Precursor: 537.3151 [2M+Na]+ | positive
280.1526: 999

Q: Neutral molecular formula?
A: C13H23NO4
Q: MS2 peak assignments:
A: 280.1526 C13H23NNaO4+
Q: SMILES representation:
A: CCC(OC)C(=O)N1CCCCC1CCC(=O)O
Q: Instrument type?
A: Bruker timsTOF Pro 2
Q: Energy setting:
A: stepped 20/40/60 eV
Q: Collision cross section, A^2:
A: 220.9
